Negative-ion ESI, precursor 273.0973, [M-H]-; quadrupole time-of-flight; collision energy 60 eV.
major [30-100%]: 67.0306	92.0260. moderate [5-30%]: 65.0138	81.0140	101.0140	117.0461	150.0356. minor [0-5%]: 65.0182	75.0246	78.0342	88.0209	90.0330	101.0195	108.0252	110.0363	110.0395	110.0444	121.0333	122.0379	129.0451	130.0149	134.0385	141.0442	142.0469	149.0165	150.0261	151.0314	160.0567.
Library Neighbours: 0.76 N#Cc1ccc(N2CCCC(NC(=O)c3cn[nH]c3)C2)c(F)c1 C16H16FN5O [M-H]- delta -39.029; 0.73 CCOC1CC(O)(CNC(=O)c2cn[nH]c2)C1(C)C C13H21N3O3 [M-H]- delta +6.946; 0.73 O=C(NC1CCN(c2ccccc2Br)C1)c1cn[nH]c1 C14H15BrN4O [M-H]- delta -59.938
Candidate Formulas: C11H13F3N4O (+1.6 ppm), C13H19FO3S (+2.5 ppm), C6H16F2N6O2S (+8.1 ppm); 27 CHNOPSFCl formulas within 10 ppm
Formula: C11H13F3N4O
Fragments: 117.0461 C7H5N2-; 92.0260 C4H2N3-; 75.0246 C6H3-; 67.0306 C3H3N2-; 65.0138 C3HN2-
Smiles: O=C(NCC12CNCC1(C(F)(F)F)C2)c1ccn[nH]1
